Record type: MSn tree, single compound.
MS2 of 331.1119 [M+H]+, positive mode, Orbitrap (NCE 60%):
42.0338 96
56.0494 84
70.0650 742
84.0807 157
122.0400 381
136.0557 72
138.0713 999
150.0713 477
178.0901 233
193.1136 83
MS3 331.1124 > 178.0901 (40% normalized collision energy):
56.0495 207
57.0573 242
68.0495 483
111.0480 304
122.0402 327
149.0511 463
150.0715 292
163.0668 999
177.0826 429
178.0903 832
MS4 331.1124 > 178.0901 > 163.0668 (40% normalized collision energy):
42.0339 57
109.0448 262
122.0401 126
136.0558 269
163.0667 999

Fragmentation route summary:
C14H20FN2O4S+ -(C7H4FNO2)-> C7H16NO2S+ -(CH3)-> C6H13NO2S+
Write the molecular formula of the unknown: C14H19FN2O4S. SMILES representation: O=C(O)CS(=O)(=O)CCN1CCN(c2ccc(F)cc2)CC1.
